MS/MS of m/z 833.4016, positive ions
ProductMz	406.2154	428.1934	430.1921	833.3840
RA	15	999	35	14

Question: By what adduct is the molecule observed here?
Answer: [2M+Na]+
Question: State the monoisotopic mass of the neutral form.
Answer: 405.2052
Question: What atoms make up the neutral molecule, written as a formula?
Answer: C24H27N3O3
Question: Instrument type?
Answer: Bruker timsTOF Pro 2
Question: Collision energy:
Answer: stepped 20/40/60 eV
Question: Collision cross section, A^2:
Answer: 281.3
